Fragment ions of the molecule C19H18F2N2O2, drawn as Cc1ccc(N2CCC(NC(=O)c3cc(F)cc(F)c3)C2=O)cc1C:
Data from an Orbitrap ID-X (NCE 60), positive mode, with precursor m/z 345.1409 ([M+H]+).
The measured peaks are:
188.107 52
160.112 39
160.076 16
146.096 12
146.060 65
145.088 30
141.026 21
141.014 100
138.994 17
134.096 71
132.081 36
105.070 14
